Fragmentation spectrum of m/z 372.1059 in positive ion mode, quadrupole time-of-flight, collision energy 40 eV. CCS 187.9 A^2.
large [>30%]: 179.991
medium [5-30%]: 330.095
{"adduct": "[M+H]+", "formula": "C15H21N3O4S2", "fragments": "330.095 C13H20N3O3S2+", "smiles": "CC(=O)Nc1ncc(S(=O)(=O)NC2C3CCOC3C23CCCC3)s1", "name": "N-[5-({4-oxaspiro[bicyclo[3.2.0]heptane-6,1'-cyclopentan]-7-yl}sulfamoyl)-1,3-thiazol-2-yl]acetamide"}
